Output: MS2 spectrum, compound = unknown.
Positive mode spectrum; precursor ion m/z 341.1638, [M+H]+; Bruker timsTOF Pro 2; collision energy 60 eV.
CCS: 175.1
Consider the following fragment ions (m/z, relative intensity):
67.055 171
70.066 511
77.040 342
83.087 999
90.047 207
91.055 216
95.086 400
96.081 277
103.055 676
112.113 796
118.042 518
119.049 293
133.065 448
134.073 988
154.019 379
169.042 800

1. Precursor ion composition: C17H26ClN2O3+
2. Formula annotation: C17H25ClN2O3
3. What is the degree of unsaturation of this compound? 6
4. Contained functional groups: alcohol, methoxy, urea, benzene ring, aryl chloride
5. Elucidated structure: COc1ccc(CCNC(=O)N2CCCC(C)(O)CC2)c(Cl)c1
